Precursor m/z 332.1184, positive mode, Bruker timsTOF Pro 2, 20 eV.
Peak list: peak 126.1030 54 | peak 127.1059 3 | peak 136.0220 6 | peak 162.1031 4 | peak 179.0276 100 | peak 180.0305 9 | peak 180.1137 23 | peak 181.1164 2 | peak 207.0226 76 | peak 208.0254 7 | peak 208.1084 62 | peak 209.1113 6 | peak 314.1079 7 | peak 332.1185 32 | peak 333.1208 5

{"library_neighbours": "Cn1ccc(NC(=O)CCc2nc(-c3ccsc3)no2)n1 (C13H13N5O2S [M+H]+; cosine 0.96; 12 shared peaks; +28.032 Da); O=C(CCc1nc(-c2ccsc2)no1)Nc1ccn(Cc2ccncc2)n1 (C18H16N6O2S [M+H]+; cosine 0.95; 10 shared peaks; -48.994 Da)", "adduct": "[M+H]+", "formula": "C15H17N5O2S", "precursor_ion": "C15H18N5O2S+", "smiles": "CCCc1cc(NC(=O)CCc2nc(-c3ccsc3)no2)n[nH]1", "name": "N-(5-propyl-1H-pyrazol-3-yl)-3-[3-(thiophen-3-yl)-1,2,4-oxadiazol-5-yl]propanamide"}
